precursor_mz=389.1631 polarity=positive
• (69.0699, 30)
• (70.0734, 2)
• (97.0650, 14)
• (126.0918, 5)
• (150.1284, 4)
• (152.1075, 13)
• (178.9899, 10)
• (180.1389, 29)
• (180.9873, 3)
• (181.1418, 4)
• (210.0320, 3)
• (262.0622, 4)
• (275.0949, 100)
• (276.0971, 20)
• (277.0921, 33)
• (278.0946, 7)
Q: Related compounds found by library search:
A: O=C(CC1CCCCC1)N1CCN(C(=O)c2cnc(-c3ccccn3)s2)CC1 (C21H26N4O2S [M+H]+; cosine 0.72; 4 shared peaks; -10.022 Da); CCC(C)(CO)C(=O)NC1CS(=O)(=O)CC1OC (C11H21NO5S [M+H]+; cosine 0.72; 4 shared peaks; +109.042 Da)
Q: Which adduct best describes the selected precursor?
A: [M+H]+
Q: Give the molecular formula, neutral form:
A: C21H25ClN2O3
Q: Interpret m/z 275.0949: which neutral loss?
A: C6H10O2
Q: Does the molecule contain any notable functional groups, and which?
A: amide, benzene ring, pyrrolidine, furan, aryl chloride
Q: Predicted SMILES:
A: CN(CC1CCCN1C(=O)C1(C)CCC1)C(=O)c1cc2cccc(Cl)c2o1
Q: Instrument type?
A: Bruker timsTOF Pro 2
Q: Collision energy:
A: 40 eV
Q: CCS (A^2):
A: 196.9
